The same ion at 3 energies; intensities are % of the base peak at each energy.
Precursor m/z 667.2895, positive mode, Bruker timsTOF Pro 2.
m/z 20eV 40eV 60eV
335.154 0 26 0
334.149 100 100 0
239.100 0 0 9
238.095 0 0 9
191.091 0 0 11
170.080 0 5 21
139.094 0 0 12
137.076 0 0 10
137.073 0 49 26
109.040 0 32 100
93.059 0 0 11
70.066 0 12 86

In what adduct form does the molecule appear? [2M+H]+. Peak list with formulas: 70.066 C4H8N+. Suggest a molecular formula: C13H18F3N5O2. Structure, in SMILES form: CC1C(C(F)(F)F)OCCN1C(=O)c1cn(C2CCNC2)nn1.
